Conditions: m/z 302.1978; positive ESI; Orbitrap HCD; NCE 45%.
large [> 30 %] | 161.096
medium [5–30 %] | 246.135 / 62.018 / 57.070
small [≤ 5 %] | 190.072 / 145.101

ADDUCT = [M+H]+
FORMULA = C16H23N5O
SMILES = CCCCn1nnc(NC(=O)c2ccc(C(C)(C)C)cc2)n1
NAME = 4-tert-butyl-N-(2-butyl-2H-tetrazol-5-yl)benzamide
